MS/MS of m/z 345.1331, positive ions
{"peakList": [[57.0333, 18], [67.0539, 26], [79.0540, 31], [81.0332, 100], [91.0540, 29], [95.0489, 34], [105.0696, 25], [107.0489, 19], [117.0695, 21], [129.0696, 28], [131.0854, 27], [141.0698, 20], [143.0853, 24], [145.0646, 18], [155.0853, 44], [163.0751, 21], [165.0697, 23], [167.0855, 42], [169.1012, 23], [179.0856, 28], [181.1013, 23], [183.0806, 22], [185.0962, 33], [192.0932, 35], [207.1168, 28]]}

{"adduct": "[M+H]+", "neutral_mass": "344.1260", "formula": "C19H20O6", "np_class": "Terpenoids > Diterpenoids", "name": "Teucrin A", "smiles": "CC1C(O)C2OC(=O)C3=C2C(CCC3)C12CC(c1ccoc1)OC2=O", "reported_from": "Teucrium chamaedrys, Teucrium divaricatum and others", "instrument": "Orbitrap ID-X", "collision_energy": "NCE 60"}
